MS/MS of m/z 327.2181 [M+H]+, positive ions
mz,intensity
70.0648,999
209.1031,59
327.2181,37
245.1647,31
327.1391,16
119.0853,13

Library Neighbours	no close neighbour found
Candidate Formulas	C19H26N4O (+0.5 ppm), C15H31FO6 (+1.1 ppm), C16H27FN4O2 (-3.0 ppm); 10 CHNOPSFCl formulas within 5 ppm
Formula	C19H26N4O
Rdbe	9
Groups	urea, benzene ring, pyrrolidine, pyrazole
Smiles	c1cccc(CC(CC)NC(=O)N2CCCC2c2cnn(C)c2)c1
Instrument	Orbitrap ID-X
Collision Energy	NCE 15%
